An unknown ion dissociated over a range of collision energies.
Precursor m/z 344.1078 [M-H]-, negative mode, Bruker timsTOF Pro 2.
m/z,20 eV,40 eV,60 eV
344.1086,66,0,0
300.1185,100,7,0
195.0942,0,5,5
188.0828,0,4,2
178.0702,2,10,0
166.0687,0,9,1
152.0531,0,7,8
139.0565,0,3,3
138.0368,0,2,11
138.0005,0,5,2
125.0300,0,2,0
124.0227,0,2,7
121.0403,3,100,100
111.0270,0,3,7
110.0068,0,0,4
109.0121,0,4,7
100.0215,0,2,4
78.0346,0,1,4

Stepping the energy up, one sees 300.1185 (C16H18N3OS-) lose its lead to 121.0403 (C6H5N2O-).
FRAGMENTS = 300.1185 C16H18N3OS-, 138.0368 C7H8NS-, 121.0403 C6H5N2O-
FORMULA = C17H19N3O3S
SMILES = O=C(O)c1ccc(C(=O)NCCCc2nc3c(s2)CCCC3)nc1
